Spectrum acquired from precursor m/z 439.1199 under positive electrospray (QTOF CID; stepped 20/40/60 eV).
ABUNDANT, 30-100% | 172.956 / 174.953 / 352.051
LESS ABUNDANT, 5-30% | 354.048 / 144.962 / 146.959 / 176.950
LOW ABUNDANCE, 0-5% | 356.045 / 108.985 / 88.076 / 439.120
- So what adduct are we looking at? [M+H]+
- Exact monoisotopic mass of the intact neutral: 438.1113
- Which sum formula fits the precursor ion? C21H25Cl2N2O4+
- What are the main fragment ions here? 352.051 C17H16Cl2NO3+, 172.956 C7H3Cl2O+, 144.962 C6H3Cl2+
- What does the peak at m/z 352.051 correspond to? C17H16Cl2NO3+
- What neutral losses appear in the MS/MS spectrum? C4H9NO (morpholine) to 352.051
- From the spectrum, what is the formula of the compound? C21H24Cl2N2O4
- Degrees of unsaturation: 10
- Predicted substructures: amide, methoxy, tertiary amine, benzene ring, morpholine, aryl chloride
- Enter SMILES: COc1ccc(C(CNC(=O)c2cccc(Cl)c2Cl)N2CCOCC2)cc1OC
- What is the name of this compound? 2,3-dichloro-N-[2-(3,4-dimethoxyphenyl)-2-(morpholin-4-yl)ethyl]benzamide
